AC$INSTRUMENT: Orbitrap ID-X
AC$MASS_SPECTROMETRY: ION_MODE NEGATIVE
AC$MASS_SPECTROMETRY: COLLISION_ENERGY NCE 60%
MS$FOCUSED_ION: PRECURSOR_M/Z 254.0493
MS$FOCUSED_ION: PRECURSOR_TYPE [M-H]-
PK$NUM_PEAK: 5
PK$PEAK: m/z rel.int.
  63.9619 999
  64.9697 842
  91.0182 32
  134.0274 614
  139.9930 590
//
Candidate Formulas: C11H13NO4S (+0.2 ppm), C10H11FN3O2P (-2.8 ppm), C8H14FNO5S (-4.3 ppm); 10 CHNOPSFCl formulas within 5 ppm
Formula: C11H13NO4S
Fragments: 64.9697 HO2S-; 63.9619 O2S-
Rdbe: 6
Smiles: O=C(O)c1ccc(S(=O)(=O)N2CCCC2)cc1
